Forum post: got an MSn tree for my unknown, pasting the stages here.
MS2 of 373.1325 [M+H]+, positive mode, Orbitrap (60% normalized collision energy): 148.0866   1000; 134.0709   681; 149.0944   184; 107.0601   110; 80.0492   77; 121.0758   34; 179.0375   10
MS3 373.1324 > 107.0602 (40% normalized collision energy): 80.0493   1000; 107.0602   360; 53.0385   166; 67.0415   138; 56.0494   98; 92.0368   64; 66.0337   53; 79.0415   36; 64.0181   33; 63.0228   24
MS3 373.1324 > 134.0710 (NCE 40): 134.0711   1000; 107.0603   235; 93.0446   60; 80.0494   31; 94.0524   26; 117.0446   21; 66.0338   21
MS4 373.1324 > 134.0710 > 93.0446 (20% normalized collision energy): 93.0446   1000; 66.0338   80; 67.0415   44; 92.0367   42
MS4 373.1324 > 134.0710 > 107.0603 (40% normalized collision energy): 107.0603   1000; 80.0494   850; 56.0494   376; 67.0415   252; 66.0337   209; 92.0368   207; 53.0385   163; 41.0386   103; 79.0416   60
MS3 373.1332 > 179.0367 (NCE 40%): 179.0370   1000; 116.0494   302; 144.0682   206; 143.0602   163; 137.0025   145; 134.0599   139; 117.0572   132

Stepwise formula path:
C18H21N4O3S+ -(C12H14N2O3S)-> C6H7N2+
C18H21N4O3S+ -(C11H13NO3S)-> C7H8N3+ -(C2H3N)-> C5H5N2+
C18H21N4O3S+ -(C11H13NO3S)-> C7H8N3+ -(CHN)-> C6H7N2+
1. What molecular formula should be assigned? C18H20N4O3S
2. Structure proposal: Cc1ncc(NS(=O)(=O)c2ccc3c(c2)CCCC(=O)N3)c(C2CC2)n1
